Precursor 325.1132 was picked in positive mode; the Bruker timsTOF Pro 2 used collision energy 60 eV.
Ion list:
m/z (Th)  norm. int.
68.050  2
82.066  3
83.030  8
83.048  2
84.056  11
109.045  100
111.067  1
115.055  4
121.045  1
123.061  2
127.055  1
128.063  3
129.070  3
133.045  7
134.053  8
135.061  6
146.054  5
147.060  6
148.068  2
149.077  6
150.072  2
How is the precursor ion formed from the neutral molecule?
[M+H]+
Determine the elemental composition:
C14H17FN4O2S
Identify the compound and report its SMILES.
Cn1cnnc1S(=O)(=O)N1CCC(Cc2ccc(F)cc2)C1
